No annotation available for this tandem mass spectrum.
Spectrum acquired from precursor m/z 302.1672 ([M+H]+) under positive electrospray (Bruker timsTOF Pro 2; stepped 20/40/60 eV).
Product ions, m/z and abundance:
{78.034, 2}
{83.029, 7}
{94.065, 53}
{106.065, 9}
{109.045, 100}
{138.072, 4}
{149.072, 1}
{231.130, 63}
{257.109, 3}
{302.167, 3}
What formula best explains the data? C17H20FN3O. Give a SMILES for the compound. CCNC(=O)N(CCc1ccccn1)Cc1ccc(F)cc1. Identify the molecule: 3-ethyl-1-[(4-fluorophenyl)methyl]-1-[2-(pyridin-2-yl)ethyl]urea.
